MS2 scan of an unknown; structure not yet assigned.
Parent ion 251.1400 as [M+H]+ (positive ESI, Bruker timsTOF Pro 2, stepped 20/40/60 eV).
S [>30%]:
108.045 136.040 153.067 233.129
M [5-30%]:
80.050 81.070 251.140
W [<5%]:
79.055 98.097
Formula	C13H18N2O3
Smiles	O=C(NC1CCCCC1O)c1ncoc1C1CC1
